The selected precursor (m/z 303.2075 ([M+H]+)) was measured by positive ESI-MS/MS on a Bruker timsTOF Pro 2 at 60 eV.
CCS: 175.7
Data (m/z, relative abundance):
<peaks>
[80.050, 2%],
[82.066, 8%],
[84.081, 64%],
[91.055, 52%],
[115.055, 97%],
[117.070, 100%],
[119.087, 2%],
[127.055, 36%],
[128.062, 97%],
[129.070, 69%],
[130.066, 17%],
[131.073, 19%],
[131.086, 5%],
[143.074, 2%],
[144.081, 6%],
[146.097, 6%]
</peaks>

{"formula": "C18H26N2O2", "smiles": "CCOC1CCCN(C(=O)Cc2cccc3c2CCNC3)C1"}
